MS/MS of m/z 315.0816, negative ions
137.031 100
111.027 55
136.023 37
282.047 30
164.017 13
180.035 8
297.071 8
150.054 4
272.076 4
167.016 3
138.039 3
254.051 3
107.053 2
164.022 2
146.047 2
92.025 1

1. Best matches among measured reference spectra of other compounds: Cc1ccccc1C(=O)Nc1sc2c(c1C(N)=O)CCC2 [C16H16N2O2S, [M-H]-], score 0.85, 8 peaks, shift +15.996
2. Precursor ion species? [M-H]-
3. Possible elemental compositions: C13H17FN2O4S (-1.4 ppm), C16H16N2O3S (+2.3 ppm), C14H18F2N2S2 (+2.9 ppm), C11H23Cl2N2O2P (+4.6 ppm); 66 CHNOPSFCl formulas within 10 ppm
4. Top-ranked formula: C16H16N2O3S
5. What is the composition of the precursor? C16H15N2O3S-
6. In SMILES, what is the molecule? COc1cccc(C(=O)Nc2sc3c(c2C(N)=O)CCC3)c1
7. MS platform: Bruker timsTOF Pro 2
8. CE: 40 eV
9. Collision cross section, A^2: 176.2
